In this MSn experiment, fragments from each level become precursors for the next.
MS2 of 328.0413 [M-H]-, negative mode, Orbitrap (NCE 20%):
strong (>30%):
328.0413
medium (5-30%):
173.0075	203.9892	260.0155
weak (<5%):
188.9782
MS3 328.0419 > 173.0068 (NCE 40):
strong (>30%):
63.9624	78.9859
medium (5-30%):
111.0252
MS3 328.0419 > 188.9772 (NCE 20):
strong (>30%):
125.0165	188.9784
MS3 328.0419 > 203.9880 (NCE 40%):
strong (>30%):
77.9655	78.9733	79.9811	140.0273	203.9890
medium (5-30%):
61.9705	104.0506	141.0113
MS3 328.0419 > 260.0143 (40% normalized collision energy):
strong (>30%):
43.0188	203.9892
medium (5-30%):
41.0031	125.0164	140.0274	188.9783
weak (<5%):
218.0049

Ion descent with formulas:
C14H15ClNO4S- -(C7H9NO2)-> C7H6ClO2S-
C14H15ClNO4S- -(C7H8O2)-> C7H7ClNO2S-
C14H15ClNO4S- -(C4H4O)-> C10H11ClNO3S-
FORMULA: C14H16ClNO4S
SMILES: O=S(=O)(NCCC(O)c1ccco1)c1cccc(Cl)c1C
